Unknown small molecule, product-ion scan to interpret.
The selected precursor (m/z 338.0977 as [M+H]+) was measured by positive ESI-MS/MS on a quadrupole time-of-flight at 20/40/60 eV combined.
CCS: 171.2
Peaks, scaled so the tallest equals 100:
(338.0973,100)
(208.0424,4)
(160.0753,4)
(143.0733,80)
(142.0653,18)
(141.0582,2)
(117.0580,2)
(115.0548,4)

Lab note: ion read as [M+H]+, so M = 338.0977 - 1.0073 = 337.0904 Da.
Mass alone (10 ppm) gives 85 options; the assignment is C15H16FN3O3S, error +2.3 ppm, RDBE 9.
Annotated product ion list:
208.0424 C10H10NO2S+, loss of C5H7FN2O
143.0733 C10H9N+, loss of C5H8FN2O3S
142.0653 C10H8N+, loss of C5H9FN2O3S
Substructure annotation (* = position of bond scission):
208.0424 *S(=O)(=O)c1ccc(C)c2ncccc12
143.0733 *c1ccc(C)c2ncccc12
142.0653 *c1ccc(C)c2ncccc12
Result: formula C15H16FN3O3S, SMILES Cc1ccc(S(=O)(=O)N2CC(F)CC2C(N)=O)c2cccnc12
